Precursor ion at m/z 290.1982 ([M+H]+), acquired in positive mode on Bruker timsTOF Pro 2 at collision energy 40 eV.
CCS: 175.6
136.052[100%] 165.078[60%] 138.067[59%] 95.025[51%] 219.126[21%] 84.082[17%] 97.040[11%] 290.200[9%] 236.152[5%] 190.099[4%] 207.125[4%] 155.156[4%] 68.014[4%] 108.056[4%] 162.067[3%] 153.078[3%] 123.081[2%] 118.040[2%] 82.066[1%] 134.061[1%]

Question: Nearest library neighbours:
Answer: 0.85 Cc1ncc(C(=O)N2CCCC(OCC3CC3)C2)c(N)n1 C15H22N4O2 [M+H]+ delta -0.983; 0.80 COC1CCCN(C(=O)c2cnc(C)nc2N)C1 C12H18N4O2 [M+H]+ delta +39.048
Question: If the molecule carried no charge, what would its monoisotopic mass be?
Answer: 289.1903
Question: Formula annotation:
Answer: C15H23N5O
Question: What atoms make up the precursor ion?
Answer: C15H24N5O+
Question: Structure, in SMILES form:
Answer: Cc1ncc(C(=O)N2CCC(NCC3CC3)CC2)c(N)n1
Question: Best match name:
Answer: 5-{4-[(cyclopropylmethyl)amino]piperidine-1-carbonyl}-2-methylpyrimidin-4-amine
